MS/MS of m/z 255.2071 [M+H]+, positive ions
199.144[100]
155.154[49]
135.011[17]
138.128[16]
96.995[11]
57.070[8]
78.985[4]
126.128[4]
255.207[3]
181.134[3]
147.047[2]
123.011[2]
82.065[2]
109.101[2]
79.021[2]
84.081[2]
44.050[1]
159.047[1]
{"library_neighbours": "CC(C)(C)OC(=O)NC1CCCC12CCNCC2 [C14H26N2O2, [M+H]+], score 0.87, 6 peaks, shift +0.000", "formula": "C14H26N2O2", "diagnostic_ions": "57.070 = butyl cation", "smiles": "CC(C)(C)OC(=O)N1CC(CC2CCNCC2)C1", "instrument": "Orbitrap ID-X", "collision_energy": "NCE 30%"}
